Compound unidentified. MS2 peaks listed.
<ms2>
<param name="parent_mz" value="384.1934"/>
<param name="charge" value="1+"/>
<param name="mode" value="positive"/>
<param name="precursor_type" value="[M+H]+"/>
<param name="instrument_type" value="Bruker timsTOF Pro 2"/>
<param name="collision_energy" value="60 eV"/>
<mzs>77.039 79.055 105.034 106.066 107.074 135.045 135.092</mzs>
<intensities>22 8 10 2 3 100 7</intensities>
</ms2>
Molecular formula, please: C21H25N3O4. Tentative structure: CCCC(=O)Nc1cccc(NCC(=O)NCc2ccc3c(c2)OCO3)c1C.
